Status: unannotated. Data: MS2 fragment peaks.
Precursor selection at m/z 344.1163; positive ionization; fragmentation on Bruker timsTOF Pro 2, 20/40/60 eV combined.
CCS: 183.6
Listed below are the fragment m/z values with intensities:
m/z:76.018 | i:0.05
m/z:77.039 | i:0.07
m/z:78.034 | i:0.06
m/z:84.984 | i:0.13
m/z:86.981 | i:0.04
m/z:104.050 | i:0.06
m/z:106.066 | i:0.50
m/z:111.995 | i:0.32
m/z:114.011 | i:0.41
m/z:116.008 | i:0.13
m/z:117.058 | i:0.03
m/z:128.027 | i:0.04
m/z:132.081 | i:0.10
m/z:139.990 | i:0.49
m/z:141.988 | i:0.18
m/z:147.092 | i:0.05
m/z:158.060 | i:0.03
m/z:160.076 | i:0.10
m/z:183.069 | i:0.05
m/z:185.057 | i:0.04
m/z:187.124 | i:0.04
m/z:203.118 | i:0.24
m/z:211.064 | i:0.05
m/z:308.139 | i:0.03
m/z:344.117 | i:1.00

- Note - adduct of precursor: [M+H]+
- Anyone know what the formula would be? C18H18ClN3O2
- Which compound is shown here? 3-chloro-N-ethyl-N-(2-oxo-1-phenylpyrrolidin-3-yl)pyridine-4-carboxamide
- In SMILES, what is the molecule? C1(=O)C(N(CC)C(=O)c2ccncc2Cl)CCN1c1ccccc1
